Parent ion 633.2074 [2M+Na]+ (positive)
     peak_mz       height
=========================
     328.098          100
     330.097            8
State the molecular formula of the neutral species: C16H19NO3S. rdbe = 8. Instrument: Bruker timsTOF Pro 2. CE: 20 eV. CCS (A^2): 237.5.
